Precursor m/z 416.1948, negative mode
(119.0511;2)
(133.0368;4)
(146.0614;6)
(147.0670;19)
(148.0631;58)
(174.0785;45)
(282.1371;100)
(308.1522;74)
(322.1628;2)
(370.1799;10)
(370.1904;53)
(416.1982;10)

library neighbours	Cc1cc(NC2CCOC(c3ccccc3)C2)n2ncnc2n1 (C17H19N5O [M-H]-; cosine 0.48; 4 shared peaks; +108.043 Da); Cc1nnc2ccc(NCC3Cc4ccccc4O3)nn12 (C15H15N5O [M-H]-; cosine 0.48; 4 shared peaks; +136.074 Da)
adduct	[M+HCOO]-
formula	C19H25N5O3
fragments	370.1904 C19H24N5O3-, 308.1522 C17H18N5O-, 282.1371 C15H16N5O-, 174.0785 C8H8N5-, 148.0631 C6H6N5-, 147.0670 C7H7N4-, 146.0614 C9H8NO-
smiles	COc1ccccc1CCN(C)c1ncnc2c1ncn2C(CO)C(C)O
instrument	Bruker timsTOF Pro 2
collision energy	stepped 20/40/60 eV
ccs	199.4
